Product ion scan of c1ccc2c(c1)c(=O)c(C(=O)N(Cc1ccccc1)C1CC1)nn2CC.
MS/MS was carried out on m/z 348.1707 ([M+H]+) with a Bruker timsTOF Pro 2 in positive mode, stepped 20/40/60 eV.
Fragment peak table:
90.0338 130
91.0542 999 C7H7+
117.0449 109 C7H5N2+
145.0399 691 C8H5N2O+
173.0715 426 C10H9N2O+
201.0663 938 C11H9N2O2+
265.1338 118
348.1714 380 C21H22N3O2+
CCS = 179.5
